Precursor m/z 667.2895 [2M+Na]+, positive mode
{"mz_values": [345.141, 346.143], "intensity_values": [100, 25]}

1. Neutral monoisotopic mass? 322.1504
2. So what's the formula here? C14H21F3N2O3
3. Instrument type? Bruker timsTOF Pro 2
4. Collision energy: 60 eV
5. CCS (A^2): 259.3
